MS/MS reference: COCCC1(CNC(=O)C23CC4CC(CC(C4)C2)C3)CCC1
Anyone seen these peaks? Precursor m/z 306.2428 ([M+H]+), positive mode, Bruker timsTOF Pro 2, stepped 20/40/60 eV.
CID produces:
+ below 5%: 77.039; 91.055; 95.086; 180.139
++ 5-30%: 79.054; 93.070; 107.086; 274.217
+++ above 30% of base peak: 135.117; 306.243
CCS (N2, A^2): 177.7
